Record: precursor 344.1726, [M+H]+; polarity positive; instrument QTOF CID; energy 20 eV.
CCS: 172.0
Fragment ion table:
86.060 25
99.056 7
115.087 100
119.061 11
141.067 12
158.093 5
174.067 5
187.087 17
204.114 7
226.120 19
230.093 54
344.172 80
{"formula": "C17H21N5O3", "smiles": "CC(CNC(=O)N1CCNC(=O)CC1)c1nc(-c2ccccc2)no1"}
